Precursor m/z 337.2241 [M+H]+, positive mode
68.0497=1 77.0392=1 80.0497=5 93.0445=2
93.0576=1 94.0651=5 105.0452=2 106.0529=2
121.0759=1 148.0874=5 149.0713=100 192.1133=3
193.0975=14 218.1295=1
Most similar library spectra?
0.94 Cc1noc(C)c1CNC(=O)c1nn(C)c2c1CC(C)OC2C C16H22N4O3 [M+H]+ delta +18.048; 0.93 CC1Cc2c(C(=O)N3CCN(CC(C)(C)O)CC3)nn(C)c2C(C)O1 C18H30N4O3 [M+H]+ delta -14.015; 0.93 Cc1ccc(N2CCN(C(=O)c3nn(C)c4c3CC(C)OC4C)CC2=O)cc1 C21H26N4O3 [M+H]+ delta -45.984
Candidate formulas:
C17H28N4O3 (+2.0 ppm), C17H28F4N2 (-6.1 ppm), C15H27F3N4O (+9.3 ppm); 18 CHNOPSFCl formulas within 10 ppm
What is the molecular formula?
C17H28N4O3
Which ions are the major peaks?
193.0975 C10H13N2O2+; 149.0713 C8H9N2O+; 148.0874 C8H10N3+; 94.0651 C6H8N+; 80.0497 C5H6N+
Annotation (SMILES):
COCCN1CCN(C(=O)c2nn(C)c3c2CC(C)OC3C)CC1
Instrument:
Bruker timsTOF Pro 2
Energy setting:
60 eV
Collision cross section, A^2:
190.3
